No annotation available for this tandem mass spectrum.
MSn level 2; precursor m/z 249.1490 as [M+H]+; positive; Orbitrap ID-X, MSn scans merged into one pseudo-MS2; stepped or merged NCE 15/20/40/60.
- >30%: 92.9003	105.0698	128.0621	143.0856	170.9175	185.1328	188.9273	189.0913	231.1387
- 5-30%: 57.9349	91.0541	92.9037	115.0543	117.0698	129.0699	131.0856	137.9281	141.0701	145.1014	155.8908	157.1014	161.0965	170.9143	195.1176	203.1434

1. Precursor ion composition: C15H21O3+
2. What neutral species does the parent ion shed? H2O (water) to 231.1387
3. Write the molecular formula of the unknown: C15H20O3
4. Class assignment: Prenol lipids / Terpene lactones
5. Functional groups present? lactone, epoxide
6. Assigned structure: C=C1C(=O)OC23C1CCC(C)C2CCC1(C)OC13
7. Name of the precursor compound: Arteannuin B
